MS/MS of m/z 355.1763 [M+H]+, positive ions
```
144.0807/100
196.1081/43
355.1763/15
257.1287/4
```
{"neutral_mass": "354.1692", "formula": "C19H22N4O3", "smiles": "CCc1nnc(C2CC(O)CN2C(=O)Cn2cc(C)c3ccccc32)o1", "instrument": "Orbitrap ID-X", "collision_energy": "20% (normalized)"}
